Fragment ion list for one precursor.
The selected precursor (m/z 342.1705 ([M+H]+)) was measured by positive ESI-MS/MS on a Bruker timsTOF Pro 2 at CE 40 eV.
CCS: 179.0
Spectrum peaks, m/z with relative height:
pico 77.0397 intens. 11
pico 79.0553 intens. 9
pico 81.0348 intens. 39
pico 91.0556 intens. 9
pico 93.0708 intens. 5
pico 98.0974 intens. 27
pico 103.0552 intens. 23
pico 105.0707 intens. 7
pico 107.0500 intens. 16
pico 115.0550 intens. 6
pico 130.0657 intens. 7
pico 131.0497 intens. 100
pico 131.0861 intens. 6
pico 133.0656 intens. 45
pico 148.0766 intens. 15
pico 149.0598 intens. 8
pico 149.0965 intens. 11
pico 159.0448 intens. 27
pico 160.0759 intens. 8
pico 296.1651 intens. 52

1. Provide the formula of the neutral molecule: C20H23NO4
2. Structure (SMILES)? O=C(O)c1ccccc1CCC(=O)N1CCCCCC1c1ccco1
3. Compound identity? 2-{3-[2-(furan-2-yl)azepan-1-yl]-3-oxopropyl}benzoic acid
